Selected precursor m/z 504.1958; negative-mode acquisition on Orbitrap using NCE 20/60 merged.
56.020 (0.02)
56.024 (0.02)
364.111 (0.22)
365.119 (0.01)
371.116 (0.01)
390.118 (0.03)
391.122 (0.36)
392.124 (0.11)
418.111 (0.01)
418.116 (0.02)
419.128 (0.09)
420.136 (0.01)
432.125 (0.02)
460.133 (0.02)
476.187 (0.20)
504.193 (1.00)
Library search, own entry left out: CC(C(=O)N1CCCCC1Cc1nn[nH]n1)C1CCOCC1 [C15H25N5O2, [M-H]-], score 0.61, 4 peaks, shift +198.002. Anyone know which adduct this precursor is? [M-H]-. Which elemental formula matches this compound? C29H24FN7O. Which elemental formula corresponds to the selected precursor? C29H23FN7O-. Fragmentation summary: 390.118 C24H13FN5-. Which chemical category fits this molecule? Organoheterocyclic compounds > Pyridines and derivatives > Phenylpyridines. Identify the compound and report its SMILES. CC(C)CC(=O)Nc1cncc(-c2ccc3[nH]nc(-c4nc5c(-c6cccc(F)c6)cncc5[nH]4)c3c2)c1. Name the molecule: Adavivint.
